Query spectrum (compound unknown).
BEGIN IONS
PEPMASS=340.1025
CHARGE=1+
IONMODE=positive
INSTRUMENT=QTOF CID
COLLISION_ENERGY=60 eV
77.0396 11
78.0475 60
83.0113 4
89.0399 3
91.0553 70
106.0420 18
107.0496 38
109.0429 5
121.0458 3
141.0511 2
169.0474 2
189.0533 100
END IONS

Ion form [M+H]+; neutral M computed as 340.1025 - 1.0073 = 339.0952.
Mass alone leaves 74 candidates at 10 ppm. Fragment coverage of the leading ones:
C11H13F4N5O3 -0.7 ppm, 100%
C10H14N9O3P -1.5 ppm, 100%
C11H14ClN9O2 -2.0 ppm, 100%
C14H12F3N5O2 +2.7 ppm, 100%
Both C14H12F3N5O2 and C11H13F4N5O3 annotate the same product ions, yet the formula is C14H12F3N5O2 (+2.7 ppm, RDBE 10).
With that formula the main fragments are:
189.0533 C9H8F3O+, loss of C5H5N5O
107.0496 C7H7O+, loss of C7H6F3N5O
83.0113 C2H2F3+, loss of C12H11N5O2
Putative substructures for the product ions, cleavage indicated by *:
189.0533 *Cc1cccc(OCC(F)(F)F)c1
83.0113 *CC(F)(F)F
The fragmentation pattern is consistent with Cn1ncc2c(=O)n(Cc3cccc(OCC(F)(F)F)c3)nnc21, formula C14H12F3N5O2.
